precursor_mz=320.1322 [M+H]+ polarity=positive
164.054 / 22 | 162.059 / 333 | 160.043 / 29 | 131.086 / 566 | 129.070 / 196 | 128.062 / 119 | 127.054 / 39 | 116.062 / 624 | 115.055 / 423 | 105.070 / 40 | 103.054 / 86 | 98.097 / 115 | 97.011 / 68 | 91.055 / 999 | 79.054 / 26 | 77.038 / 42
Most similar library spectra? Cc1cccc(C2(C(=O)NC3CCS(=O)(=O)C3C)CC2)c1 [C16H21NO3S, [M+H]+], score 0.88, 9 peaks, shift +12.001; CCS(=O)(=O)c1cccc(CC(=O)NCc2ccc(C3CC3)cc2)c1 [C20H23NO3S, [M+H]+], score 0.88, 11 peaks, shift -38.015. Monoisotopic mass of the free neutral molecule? 319.1242. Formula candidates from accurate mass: C15H15F2N5O (+1.4 ppm), C17H21NO3S (+2.2 ppm), C8H22ClN5O6 (-2.9 ppm); 42 CHNOPSFCl formulas within 10 ppm. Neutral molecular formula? C17H21NO3S. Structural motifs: amide, sulfone, benzene ring, pyrrolidine. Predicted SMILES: O=C(Cc1cccc(C2CC2)c1)N1CC2CS(=O)(=O)CC2C1. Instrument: Bruker timsTOF Pro 2. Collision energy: 60 eV. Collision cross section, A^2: 177.3.
